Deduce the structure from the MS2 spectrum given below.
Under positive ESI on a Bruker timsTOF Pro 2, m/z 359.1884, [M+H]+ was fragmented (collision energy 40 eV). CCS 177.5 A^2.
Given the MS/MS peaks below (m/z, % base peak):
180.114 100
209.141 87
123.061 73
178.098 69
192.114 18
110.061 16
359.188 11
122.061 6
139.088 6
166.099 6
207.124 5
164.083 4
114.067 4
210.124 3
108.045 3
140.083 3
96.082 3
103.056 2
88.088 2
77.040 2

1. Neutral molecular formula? C19H23FN4O2
2. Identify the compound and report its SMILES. Cc1ccc(F)c(CC(=O)N2CCC(c3cc(O)nc(N(C)C)n3)C2)c1
